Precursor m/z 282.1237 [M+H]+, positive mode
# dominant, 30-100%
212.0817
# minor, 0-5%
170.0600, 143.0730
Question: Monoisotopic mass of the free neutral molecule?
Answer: 281.1164
Question: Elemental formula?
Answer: C16H15N3O2
Question: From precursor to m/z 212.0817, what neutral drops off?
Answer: C4H6O
Question: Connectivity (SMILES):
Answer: Cc1ccnc2ccc(-c3nc(C4CCCO4)no3)cc12
Question: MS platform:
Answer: Orbitrap ID-X
Question: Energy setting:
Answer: 30% (normalized)
